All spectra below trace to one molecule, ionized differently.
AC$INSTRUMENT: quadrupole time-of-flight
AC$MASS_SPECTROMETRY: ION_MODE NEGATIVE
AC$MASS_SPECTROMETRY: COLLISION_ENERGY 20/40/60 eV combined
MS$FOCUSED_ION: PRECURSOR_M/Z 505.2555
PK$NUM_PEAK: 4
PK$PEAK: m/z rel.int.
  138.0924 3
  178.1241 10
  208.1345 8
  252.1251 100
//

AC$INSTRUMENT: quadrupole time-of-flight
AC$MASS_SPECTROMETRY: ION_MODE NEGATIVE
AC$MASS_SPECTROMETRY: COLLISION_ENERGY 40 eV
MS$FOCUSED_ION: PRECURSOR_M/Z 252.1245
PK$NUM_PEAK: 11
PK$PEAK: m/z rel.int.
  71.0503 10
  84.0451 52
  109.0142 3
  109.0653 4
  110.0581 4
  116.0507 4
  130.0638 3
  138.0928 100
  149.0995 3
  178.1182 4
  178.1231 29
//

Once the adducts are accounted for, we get 253.1314 from 505.2555 as [2M-H]-; 253.1318 from 252.1245 as [M-H]-.
Identify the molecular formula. C13H19NO4. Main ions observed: from the [2M-H]- precursor, 252.1251 C13H18NO4-; 208.1345 C12H18NO2-; 178.1241 C11H16NO-; 138.0924 C8H12NO-. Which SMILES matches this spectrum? C(=O)(NC1C2CCOC2C1(C)C)C1CC1C(=O)O.
